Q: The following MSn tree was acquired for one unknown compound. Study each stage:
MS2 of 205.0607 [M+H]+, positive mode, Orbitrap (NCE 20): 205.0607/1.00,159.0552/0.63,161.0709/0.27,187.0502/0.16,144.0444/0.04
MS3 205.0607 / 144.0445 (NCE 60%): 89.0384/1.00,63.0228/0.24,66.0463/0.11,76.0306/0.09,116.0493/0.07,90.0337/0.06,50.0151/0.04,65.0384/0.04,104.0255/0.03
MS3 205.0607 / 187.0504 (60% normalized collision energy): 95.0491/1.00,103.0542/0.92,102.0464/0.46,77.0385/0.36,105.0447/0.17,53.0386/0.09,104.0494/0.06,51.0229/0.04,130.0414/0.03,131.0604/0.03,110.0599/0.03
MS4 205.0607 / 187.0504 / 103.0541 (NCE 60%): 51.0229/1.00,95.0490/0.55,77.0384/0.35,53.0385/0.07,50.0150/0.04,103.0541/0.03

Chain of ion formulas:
C10H9N2O3+, minus CH3NO2 gives C9H6NO+
C10H9N2O3+, minus H2O gives C10H7N2O2+
formula: C10H8N2O3
smiles: O=C(O)Cc1n[nH]c(=O)c2ccccc12
